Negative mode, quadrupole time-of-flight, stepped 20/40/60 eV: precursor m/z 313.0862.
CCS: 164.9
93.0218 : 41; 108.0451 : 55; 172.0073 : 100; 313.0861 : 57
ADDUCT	[M-H]-
NEUTRAL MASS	314.0936
FORMULA	C13H18N2O5S
FRAGMENTS	172.0073 C6H6NO3S-; 108.0451 C6H6NO-; 93.0218 C5H3NO-
NAME	1-[(5-methoxypyridin-3-yl)sulfonyl]-3-methylpiperidine-2-carboxylic acid
SMILES	COc1cncc(S(=O)(=O)N2CCCC(C)C2C(=O)O)c1
